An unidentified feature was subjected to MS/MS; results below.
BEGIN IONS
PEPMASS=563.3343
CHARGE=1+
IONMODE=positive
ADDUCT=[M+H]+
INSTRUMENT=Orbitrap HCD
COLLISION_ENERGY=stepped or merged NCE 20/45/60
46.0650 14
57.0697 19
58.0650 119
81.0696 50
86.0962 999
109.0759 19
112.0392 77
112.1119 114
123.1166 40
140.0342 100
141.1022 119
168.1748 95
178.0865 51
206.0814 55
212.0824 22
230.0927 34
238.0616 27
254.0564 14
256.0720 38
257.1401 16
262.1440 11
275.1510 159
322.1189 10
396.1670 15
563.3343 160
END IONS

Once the [M+H]+ adduct is accounted for, M = 563.3343 - 1.0073 = 562.3270 Da.
Filtering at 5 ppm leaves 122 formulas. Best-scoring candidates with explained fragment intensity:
C23H44ClFN10O3 0.0 ppm, 100%
C22H44FN10O4P +0.3 ppm, 100%
C31H42N6O4 +0.5 ppm, 100%
C31H50N2O3S2 +1.3 ppm, 96%
C28H43FN6O5 -1.6 ppm, 97%
Tie-break: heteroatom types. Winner C31H42N6O4 (+0.5 ppm, RDBE 14); runner-up C23H44ClFN10O3 needs more element kinds.
Diagnostic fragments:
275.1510 C14H19N4O2+, loss of C17H24N2O2
141.1022 C7H13N2O+, loss of C24H30N4O3
112.1119 C7H14N+, loss of C24H29N5O4
86.0962 C5H12N+, loss of C26H31N5O4
58.0650 C3H8N+, loss of C28H35N5O4
The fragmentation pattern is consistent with CCN1C(C)(C)CC(Oc2ccc(C(=O)Nc3ccc(NC(=O)Nc4cc(C(C)(C)C)on4)cc3)nc2)CC1(C)C, formula C31H42N6O4.
